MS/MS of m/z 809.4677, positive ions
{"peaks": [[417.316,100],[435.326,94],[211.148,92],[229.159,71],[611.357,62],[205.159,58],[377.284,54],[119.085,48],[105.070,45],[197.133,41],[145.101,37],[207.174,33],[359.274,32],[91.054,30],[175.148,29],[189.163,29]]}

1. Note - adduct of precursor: [M+H]+
2. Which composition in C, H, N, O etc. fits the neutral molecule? C43H68O14
3. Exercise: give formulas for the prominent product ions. 611.357 C36H51O8+, 435.326 C30H43O2+, 229.159 C16H21O+, 211.148 C16H19+, 205.159 C14H21O+, 197.133 C15H17+, 119.085 C9H11+, 105.070 C8H9+
4. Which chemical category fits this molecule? Prenol lipids / Terpene glycosides
5. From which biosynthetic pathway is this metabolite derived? Terpenoids / Triterpenoids / Oleanane triterpenoids
6. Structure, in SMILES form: CCC(C)C(=O)OC1C(O)C2(COC(C)=O)C(O)CC3(C)C(=CCC4C5(C)CCC(OC6OC(C(=O)O)C(O)C(O)C6O)C(C)(CO)C5CCC43C)C2CC1(C)C
7. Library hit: Gymnemic acid II
8. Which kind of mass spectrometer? Orbitrap ID-X
9. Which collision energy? stepped or merged NCE 15/20/60
